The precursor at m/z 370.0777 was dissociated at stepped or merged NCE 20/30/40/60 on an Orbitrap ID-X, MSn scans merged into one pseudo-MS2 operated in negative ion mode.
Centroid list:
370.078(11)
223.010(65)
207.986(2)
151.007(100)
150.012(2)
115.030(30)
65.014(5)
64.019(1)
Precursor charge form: [M-H]-
What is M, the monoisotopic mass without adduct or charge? 371.0859
What's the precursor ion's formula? C19H17ClN3OS-
Can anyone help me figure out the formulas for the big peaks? 223.010 C10H8ClN2S-
Which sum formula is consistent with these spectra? C19H18ClN3OS
Unsaturation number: 12
Substructure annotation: amide; aniline nitrogen; benzene ring; thiazole; aryl chloride
Connectivity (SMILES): O=C(Cc1csc(Nc2cccc(Cl)c2)n1)NCCc1ccccc1
